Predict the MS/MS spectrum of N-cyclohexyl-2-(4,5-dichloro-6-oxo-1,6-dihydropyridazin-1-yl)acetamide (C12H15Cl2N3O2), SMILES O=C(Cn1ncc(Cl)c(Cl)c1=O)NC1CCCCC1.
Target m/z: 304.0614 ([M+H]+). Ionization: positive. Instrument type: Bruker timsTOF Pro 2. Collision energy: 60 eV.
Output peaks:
Major (30-100%): 149.951, 176.962 [C5H3Cl2N2O+], 106.945
Moderate (5-30%): 94.945, 122.940, 84.984, 83.086 [C6H11+]
